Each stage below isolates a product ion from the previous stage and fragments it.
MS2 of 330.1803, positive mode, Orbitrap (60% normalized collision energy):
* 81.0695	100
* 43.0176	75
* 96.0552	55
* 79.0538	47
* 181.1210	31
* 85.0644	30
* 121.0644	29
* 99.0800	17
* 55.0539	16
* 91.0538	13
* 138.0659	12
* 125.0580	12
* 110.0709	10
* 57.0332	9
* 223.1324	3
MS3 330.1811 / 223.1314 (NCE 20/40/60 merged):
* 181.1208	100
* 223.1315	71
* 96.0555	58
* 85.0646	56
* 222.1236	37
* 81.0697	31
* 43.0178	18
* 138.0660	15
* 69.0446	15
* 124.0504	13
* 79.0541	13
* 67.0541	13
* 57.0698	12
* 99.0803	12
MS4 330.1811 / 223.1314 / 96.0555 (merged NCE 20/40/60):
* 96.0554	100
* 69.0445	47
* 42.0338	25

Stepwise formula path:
C18H24N3O3+, minus C7H7O gives C11H17N3O2+, minus C7H11O2 gives C4H6N3+
{"adduct": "[M+H]+", "formula": "C18H23N3O3", "smiles": "Cc1ccccc1OCC(=O)Nc1cnn(CC2CCCCO2)c1"}
